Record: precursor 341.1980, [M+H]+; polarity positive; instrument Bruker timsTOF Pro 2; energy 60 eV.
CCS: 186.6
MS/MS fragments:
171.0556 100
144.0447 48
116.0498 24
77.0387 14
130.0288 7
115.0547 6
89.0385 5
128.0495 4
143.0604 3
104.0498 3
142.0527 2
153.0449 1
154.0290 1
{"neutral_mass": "340.1899", "precursor_ion": "C19H25N4O2+", "fragments": "171.0556 C10H7N2O+, 144.0447 C9H6NO+, 128.0495 C9H6N+, 116.0498 C8H6N+, 77.0387 C6H5+", "diagnostic_ions": "77.0387 = phenyl", "formula": "C19H24N4O2", "rdbe": "10", "smiles": "CN(C)C(=O)CNC(=O)c1cnn(C2CCCC2)c1-c1ccccc1", "name": "2-[(1-cyclopentyl-5-phenyl-1H-pyrazol-4-yl)formamido]-N,N-dimethylacetamide"}
